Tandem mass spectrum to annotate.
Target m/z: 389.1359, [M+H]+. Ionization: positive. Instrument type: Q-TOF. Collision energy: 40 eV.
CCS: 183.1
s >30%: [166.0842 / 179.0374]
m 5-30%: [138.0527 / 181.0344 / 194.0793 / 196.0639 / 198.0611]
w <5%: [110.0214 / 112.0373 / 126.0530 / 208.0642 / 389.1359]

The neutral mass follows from [M+H]+ as 389.1359 - 1.0073 = 388.1286 Da.
There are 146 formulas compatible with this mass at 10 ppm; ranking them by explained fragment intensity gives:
C20H16N6O3 +0.6 ppm, 100%
C12H17F5N6O3 +1.0 ppm, 100%
C17H20ClF3N4O +2.2 ppm, 100%
C12H20N8O5S +2.3 ppm, 100%
C17H17FN6O4 -2.3 ppm, 100%
NOTE: C17H20ClF3N4O and C20H16N6O3 tie on coverage -> reporting C17H20ClF3N4O (+2.2 ppm, RDBE 8)
Given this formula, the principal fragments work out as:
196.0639 C9H11ClN3+, loss of C8H10F3NO
194.0793 C8H11F3NO+, loss of C9H10ClN3
179.0374 C9H8ClN2+, loss of C8H13F3N2O
166.0842 C7H11F3N+, loss of C10H10ClN3O
138.0527 C5H7F3N+, loss of C12H14ClN3O
126.0530 C4H7F3N+, loss of C13H14ClN3O
Which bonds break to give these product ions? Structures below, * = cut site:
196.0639 *NCc1nc2cccc(Cl)c2n1C
194.0793 *C(=O)C1CCCN(CC(F)(F)F)C1
179.0374 *Cc1nc2cccc(Cl)c2n1C
166.0842 *C1CCCN(CC(F)(F)F)C1
The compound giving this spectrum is N-[(7-chloro-1-methyl-1H-1,3-benzodiazol-2-yl)methyl]-1-(2,2,2-trifluoroethyl)piperidine-3-carboxamide, C17H20ClF3N4O, SMILES Cn1c(CNC(=O)C2CCCN(CC(F)(F)F)C2)nc2cccc(Cl)c21.
